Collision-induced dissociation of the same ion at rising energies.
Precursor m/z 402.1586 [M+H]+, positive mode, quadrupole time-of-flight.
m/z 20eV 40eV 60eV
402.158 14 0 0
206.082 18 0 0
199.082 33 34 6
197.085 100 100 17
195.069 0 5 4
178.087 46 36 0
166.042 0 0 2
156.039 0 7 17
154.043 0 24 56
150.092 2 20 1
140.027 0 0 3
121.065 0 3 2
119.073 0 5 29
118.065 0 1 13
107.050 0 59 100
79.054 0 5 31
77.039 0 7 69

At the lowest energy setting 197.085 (C10H14ClN2+) is the base peak; at the highest, 107.050 (C7H7O+) is.
1. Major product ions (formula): 206.082 C11H12NO3+; 197.085 C10H14ClN2+; 178.087 C10H12NO2+; 154.043 C8H9ClN+; 150.092 C9H12NO+; 119.073 C8H9N+; 118.065 C8H8N+; 107.050 C7H7O+
2. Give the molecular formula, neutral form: C21H24ClN3O3
3. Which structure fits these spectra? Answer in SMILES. CC(NC(=O)COc1ccccc1)C(=O)N1CCN(c2cccc(Cl)c2)CC1
